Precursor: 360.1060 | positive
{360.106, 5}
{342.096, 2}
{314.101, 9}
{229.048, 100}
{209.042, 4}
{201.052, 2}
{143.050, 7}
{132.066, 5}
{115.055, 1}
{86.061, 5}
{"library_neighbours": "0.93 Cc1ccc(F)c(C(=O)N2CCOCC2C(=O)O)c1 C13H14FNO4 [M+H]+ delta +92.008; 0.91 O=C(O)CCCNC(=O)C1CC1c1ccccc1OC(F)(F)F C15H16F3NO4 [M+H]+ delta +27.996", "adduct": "[M+H]+", "candidate_formulas": "C16H16F3NO5 (+1.9 ppm), C16H20Cl2FN3O (+5.5 ppm), C13H17N3O9 (+6.3 ppm); 97 CHNOPSFCl formulas within 10 ppm", "formula": "C16H16F3NO5", "fragments": "314.101 C15H15F3NO3+; 229.048 C11H8F3O2+; 132.066 C5H10NO3+", "groups": "carboxylic acid, amide, benzene ring, morpholine, trifluoromethyl", "smiles": "O=C(O)C1COCCN1C(=O)C1CC1c1ccccc1OC(F)(F)F", "instrument": "Bruker timsTOF Pro 2", "collision_energy": "20 eV", "ccs": "173.1"}
